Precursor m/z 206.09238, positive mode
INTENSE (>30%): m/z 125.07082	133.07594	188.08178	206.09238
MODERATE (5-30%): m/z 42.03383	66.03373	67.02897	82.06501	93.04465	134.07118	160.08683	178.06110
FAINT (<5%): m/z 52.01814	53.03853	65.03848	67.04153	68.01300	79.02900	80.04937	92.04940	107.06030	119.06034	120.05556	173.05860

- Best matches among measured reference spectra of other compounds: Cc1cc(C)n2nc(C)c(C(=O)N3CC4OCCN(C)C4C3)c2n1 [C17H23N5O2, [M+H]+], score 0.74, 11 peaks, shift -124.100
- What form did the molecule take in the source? [M+H]+
- Which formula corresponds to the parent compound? C10H11N3O2
- Exercise: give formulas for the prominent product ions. 188.08178 C10H10N3O+, 178.06110 C8H8N3O2+, 160.08683 C9H10N3+, 134.07118 C7H8N3+
- Putative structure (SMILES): Cc1cc(C)n2nc(C)c(C(=O)O)c2n1
- Instrument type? Orbitrap ID-X, MSn scans merged into one pseudo-MS2
- Which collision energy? merged NCE 20/40/45/60
